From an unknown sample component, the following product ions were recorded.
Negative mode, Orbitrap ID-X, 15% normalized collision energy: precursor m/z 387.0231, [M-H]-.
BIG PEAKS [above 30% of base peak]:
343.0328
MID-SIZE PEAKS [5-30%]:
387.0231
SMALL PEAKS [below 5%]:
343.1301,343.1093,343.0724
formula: C19H17BrO4
smiles: COc1cccc(C(C)(C)c2oc3cc(Br)ccc3c2C(=O)O)c1
